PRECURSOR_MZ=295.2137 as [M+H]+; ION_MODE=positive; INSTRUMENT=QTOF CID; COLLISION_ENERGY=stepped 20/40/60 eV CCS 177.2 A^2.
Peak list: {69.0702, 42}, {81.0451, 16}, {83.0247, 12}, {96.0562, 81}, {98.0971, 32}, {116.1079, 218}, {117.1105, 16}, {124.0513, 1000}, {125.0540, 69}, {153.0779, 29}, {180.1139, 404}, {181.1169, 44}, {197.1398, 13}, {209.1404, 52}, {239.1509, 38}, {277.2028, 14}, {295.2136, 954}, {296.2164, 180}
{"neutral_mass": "294.2056", "precursor_ion": "C15H27N4O2+", "fragments": "180.1139 C9H14N3O+, 124.0513 C5H6N3O+, 116.1079 C6H14NO+", "formula": "C15H26N4O2", "rdbe": "5", "groups": "alcohol, urea, pyrazole", "smiles": "CCC(C)n1nc(NC(=O)N2CC(C(C)(C)O)C2)cc1C"}
